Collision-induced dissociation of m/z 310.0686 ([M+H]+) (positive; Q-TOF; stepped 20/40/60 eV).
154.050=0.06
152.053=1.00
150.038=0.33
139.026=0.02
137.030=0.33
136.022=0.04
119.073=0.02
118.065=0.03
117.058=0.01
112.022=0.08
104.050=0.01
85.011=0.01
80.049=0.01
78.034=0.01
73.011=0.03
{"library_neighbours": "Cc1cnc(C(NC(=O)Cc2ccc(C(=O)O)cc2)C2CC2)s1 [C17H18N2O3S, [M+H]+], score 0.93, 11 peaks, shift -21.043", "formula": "C13H15N3O2S2", "fragments": "152.053 C8H10NS+, 150.038 C8H8NS+, 137.030 C7H7NS+, 136.022 C7H6NS+, 112.022 C5H6NS+", "smiles": "c1nc(C(NS(=O)(=O)c2cccnc2)C2CC2)sc1C"}
